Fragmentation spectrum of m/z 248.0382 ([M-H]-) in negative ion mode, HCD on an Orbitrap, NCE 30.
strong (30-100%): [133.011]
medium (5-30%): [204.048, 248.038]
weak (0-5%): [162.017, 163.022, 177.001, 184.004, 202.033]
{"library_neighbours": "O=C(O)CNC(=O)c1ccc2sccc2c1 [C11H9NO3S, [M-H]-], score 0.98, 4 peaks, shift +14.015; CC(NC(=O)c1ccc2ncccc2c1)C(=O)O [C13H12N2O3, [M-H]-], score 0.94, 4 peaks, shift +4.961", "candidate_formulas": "C12H11NO3S (-2.0 ppm), C6H10F3NO6 (-2.2 ppm), C10H5F2N5O (-3.0 ppm), C6H14Cl2FN3O2 (+3.1 ppm), C7H11F4NO2S (+3.3 ppm); 11 CHNOPSFCl formulas within 5 ppm", "formula": "C12H11NO3S", "fragments": "204.048 C11H10NOS-; 133.011 C8H5S-", "groups": "carboxylic acid; amide; benzene ring; thiophene", "smiles": "CC(NC(=O)c1ccc2sccc2c1)C(=O)O"}
